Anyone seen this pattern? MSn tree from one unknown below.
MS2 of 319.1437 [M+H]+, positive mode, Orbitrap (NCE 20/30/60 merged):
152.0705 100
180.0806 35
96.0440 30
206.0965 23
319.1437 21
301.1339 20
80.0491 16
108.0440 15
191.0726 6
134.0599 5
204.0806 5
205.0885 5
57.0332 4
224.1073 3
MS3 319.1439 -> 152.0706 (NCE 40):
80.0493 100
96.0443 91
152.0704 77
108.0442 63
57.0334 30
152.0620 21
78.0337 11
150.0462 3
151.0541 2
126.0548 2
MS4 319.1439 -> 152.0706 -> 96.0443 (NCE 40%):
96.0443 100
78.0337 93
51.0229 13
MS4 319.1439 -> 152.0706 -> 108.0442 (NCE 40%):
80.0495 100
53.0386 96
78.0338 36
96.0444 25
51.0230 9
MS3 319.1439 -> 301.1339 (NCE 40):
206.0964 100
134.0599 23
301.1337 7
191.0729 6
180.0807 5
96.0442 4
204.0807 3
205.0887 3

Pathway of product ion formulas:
C20H19N2O2+ -(C12H9N)-> C8H10NO2+ -(C3H4O)-> C5H6NO+
C20H19N2O2+ -(C12H9N)-> C8H10NO2+ -(C2H4O)-> C6H6NO+
C20H19N2O2+ -(H2O)-> C20H17N2O+
Question: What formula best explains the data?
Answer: C20H18N2O2
Question: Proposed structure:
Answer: OC(COc1ccccn1)Cn1c2ccccc2c2ccccc21
